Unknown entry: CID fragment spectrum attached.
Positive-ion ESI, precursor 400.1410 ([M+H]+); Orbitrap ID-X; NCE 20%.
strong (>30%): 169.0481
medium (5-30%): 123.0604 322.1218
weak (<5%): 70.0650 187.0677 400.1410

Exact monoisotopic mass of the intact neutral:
399.1341
What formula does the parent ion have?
C17H21F3N5OS+
What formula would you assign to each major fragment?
169.0481 C9H10FS+, 123.0604 C8H8F+, 70.0650 C4H8N+
Write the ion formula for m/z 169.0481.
C9H10FS+
Neutral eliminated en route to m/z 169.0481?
C8H11F2N5O
Are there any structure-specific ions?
70.0650 = pyrrolinium (proline/pyrrolidine immonium)
Molecular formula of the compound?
C17H20F3N5OS
Anyone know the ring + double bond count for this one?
9
Functional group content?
amide; secondary amine; thioether; benzene ring; pyrrolidine; aryl fluoride
Deduced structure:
CSCc1cc(F)ccc1CNC(=O)c1nnn(C2CCNC2)c1C(F)F
